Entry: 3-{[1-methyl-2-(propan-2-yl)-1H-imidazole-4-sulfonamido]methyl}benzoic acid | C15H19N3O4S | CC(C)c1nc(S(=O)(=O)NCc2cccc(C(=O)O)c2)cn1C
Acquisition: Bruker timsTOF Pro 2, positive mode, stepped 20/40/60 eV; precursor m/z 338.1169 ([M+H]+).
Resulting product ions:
135.0447:100[C8H7O2+] 338.1178:71[C15H20N3O4S+] 320.1069:17[C15H18N3O3S+] 77.0392:13[C6H5+] 134.0606:9[C8H8NO+] 107.0497:8[C7H7O+] 79.0548:6[C6H7+] 187.0542:5
